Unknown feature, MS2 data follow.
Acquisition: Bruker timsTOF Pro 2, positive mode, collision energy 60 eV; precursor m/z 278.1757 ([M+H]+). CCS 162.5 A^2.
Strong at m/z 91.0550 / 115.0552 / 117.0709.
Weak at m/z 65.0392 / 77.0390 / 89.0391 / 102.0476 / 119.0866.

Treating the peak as [M+H]+ leaves a neutral of 278.1757 - 1.0073 = 277.1684 Da.
9 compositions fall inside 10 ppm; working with C16H23NO3 (+2.3 ppm; RDBE 6).
Fragments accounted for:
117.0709 C9H9+, loss of C7H15NO3
115.0552 C9H7+, loss of C7H17NO3
91.0550 C7H7+, loss of C9H17NO3; benzyl/tropylium
We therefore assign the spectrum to COCC1CC(O)CN1Cc1cccc2c1CCOC2, a compound of formula C16H23NO3.
